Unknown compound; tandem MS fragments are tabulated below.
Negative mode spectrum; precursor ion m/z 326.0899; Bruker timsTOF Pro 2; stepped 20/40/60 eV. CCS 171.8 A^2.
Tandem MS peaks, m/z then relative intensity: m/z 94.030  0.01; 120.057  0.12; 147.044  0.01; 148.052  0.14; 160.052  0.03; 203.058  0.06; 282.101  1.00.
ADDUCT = [M-H]-
PRECURSOR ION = C15H12N5O4-
NEUTRAL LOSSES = CO2 (carbon dioxide) to 282.101
FORMULA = C15H13N5O4
RDBE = 12
SMILES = O=C(O)c1cccc(C(=O)NCCc2nnc(-c3ccco3)[nH]2)n1
